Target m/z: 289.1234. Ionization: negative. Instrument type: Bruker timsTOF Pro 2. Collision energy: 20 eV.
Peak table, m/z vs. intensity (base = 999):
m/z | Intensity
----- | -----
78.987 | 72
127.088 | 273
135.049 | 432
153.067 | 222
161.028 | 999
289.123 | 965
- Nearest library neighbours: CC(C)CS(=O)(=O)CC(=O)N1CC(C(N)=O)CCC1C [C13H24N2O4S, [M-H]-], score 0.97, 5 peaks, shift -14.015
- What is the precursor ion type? [M-H]-
- Candidate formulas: C20H18O2 (0.0 ppm), C12H22N2O4S (+2.2 ppm), C8H21F2N4O3P (-4.3 ppm); 28 CHNOPSFCl formulas within 10 ppm
- Which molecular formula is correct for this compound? C12H22N2O4S
- Total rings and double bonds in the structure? 3
- Structure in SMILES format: CC(C)CS(=O)(=O)CC(=O)N1CCCC(C(N)=O)C1
